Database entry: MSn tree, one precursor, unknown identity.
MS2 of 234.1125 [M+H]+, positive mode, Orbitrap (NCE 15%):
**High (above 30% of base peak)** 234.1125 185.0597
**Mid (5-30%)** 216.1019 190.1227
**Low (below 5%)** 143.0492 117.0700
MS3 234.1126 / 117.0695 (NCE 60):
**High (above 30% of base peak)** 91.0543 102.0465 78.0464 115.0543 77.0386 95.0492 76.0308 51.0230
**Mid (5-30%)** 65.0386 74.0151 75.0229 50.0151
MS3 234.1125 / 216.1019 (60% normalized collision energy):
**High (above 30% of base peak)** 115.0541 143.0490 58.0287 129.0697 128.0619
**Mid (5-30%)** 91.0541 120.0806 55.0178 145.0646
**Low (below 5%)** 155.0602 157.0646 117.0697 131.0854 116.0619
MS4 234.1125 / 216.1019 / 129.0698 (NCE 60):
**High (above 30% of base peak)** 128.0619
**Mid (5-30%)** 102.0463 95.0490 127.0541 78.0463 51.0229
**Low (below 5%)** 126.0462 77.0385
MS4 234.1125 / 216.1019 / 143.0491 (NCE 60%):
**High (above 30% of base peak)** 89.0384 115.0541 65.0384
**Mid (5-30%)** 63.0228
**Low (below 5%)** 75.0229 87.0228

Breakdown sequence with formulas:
C13H16NO3+, minus C4H7NO3 gives C9H9+
C13H16NO3+, minus H2O gives C13H14NO2+, minus C3H5NO2 gives C10H9+
C13H16NO3+, minus H2O gives C13H14NO2+, minus C3H7NO gives C10H7O+
1. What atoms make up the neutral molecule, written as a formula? C13H15NO3
2. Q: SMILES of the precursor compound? CN1C(=O)CCC(C(=O)O)C1c1ccccc1
